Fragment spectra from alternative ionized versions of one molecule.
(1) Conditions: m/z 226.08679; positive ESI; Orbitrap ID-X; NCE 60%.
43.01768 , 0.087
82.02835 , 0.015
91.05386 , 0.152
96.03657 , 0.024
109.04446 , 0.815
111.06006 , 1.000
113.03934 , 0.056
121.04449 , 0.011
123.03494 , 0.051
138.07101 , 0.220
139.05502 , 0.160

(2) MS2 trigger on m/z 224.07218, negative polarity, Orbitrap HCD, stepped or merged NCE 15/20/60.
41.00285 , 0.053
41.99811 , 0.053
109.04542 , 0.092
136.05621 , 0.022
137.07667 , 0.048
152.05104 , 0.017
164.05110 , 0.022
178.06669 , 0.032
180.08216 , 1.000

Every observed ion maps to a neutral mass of 225.0795 from 226.08679 as [M+H]+; 225.0795 from 224.07218 as [M-H]-.
Formula	C11H12FNO3
Fragments	from the [M+H]+ precursor, 139.05502 C8H8FO+, 138.07101 C8H9FN+, 111.06006 C7H8F+, 109.04446 C7H6F+, 91.05386 C7H7+
Smiles	CC(=O)NC(C(=O)O)c1ccc(F)c(C)c1
